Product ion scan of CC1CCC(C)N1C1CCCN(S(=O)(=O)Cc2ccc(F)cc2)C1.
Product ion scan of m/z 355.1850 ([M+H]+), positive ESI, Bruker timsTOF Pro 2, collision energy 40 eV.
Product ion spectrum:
83.0293 2
109.0452 100 C7H6F+
138.1284 7 C9H16N+
192.1193 24
CCS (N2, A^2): 176.5
